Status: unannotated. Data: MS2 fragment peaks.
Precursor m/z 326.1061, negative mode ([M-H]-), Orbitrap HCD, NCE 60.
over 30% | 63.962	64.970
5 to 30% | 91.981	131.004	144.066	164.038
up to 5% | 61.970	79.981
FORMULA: C15H21NO5S
GROUPS: carboxylic acid, methoxy, sulfonamide, benzene ring, pyrrolidine
SMILES: COC1(C(=O)O)CCN(S(=O)(=O)Cc2c(C)cccc2C)C1
